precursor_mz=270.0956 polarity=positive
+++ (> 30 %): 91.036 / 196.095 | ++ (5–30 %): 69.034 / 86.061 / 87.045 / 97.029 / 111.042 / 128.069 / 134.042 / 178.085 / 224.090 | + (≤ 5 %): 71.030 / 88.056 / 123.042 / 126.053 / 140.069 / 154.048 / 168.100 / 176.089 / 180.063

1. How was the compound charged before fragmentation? [M+H]+
2. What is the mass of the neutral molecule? 269.0875
3. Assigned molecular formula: C10H14F3NO4
4. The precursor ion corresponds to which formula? C10H15F3NO4+
5. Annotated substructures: carboxylic acid, amide, trifluoromethyl
6. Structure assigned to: 5-[(4,4,4-trifluorobutyl)carbamoyl]oxolane-2-carboxylic acid
7. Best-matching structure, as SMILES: O=C(O)C1CCC(C(=O)NCCCC(F)(F)F)O1
8. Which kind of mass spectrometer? Bruker timsTOF Pro 2
9. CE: 40 eV
10. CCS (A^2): 151.6
